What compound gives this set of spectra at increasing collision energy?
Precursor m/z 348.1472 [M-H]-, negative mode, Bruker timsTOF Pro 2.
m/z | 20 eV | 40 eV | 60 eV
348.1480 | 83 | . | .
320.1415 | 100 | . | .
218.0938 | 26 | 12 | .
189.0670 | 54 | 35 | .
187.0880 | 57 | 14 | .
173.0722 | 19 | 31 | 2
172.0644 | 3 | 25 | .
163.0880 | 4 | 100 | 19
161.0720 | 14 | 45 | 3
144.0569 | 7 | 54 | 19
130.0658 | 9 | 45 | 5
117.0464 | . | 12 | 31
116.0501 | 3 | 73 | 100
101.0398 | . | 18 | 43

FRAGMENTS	189.0670 C10H9N2O2-; 187.0880 C11H11N2O-; 173.0722 C10H9N2O-; 163.0880 C9H11N2O-; 161.0720 C9H9N2O-; 144.0569 C8H6N3-; 130.0658 C9H8N-; 116.0501 C8H6N-
FORMULA	C19H19N5O2
SMILES	O=C(CNC(=O)Cn1cc(-c2ccccc2)nn1)NCc1ccccc1
